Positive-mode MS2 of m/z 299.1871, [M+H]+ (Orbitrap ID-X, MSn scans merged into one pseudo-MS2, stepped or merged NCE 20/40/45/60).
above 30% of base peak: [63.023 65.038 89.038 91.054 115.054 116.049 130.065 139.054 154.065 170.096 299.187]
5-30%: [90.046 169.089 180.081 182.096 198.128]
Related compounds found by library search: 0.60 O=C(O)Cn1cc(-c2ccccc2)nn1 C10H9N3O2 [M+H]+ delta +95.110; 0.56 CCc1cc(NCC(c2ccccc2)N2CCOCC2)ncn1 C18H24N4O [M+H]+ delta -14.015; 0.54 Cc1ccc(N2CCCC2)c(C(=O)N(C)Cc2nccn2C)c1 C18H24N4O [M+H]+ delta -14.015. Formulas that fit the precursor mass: C17H22N4O (+1.6 ppm), C13H27FO6 (+2.2 ppm), C15H27N2O2P (-4.0 ppm), C16H27ClN2O (-4.6 ppm); 8 CHNOPSFCl formulas within 5 ppm. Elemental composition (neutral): C17H22N4O. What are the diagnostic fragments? 91.054 = benzyl/tropylium. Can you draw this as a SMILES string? CCC(=O)NCc1cccc(-n2cc(C3CCCC3)nn2)c1. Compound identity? N-{[3-(4-cyclopentyl-1H-1,2,3-triazol-1-yl)phenyl]methyl}propanamide.
